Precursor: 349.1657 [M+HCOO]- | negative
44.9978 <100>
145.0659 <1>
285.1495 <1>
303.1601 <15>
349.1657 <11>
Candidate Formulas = C18H24O4 (+0.1 ppm), C16H26F2OS (+0.8 ppm), C12H25N4O3P (+3.5 ppm), C15H25FO5 (-3.6 ppm), C19H20N4 (-4.3 ppm); 12 CHNOPSFCl formulas within 5 ppm
Formula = C18H24O4
Fragments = 303.1601 C18H23O4-
Groups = phenol; alcohol; benzene ring; steroid-type tetracycle
Smiles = CC12CCC3c4ccc(O)cc4CCC3C1C(O)C(O)C2O
Name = Estetrol
Instrument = Orbitrap ID-X, MSn scans merged into one pseudo-MS2
Collision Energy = NCE 15/20/40/60 merged
